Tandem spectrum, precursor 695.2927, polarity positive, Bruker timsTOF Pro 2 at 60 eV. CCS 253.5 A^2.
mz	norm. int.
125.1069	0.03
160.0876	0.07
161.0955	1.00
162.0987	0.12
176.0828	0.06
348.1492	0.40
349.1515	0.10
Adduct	[2M+H]+
Formula	C16H21N5O2S
Precursor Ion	C32H43N10O4S2+
Fragments	160.0876 C9H10N3+
Smiles	Cc1nc2cc(NS(=O)(=O)c3cn(CC(C)C)cn3)ccc2n1C
